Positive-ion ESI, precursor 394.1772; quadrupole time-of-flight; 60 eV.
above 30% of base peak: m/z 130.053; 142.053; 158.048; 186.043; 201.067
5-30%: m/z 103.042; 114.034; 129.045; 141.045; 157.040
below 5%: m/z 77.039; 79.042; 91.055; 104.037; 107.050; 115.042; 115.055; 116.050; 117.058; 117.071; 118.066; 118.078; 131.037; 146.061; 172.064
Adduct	[M+H]+
Formula	C22H23N3O4
Smiles	c1cc(C(C)(C)C(=O)OC)ccc1NC(=O)c1ccn(-c2cccc(OC)c2)n1
Name	methyl 2-{4-[1-(3-methoxyphenyl)-1H-pyrazole-3-amido]phenyl}-2-methylpropanoate
